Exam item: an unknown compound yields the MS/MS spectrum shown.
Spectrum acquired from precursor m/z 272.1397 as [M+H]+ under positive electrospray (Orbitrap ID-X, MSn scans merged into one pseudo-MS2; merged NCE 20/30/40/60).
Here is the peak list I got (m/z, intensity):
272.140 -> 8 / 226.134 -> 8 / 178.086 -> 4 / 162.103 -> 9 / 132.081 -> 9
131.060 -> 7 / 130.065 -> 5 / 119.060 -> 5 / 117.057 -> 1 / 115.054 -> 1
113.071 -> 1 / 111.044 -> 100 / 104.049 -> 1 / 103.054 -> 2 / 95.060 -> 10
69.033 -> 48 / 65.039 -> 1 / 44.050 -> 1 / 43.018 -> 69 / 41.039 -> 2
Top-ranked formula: C15H17N3O2. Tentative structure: CC1=C(C(=O)N(C)Cc2nc3ccccc3[nH]2)CCO1.
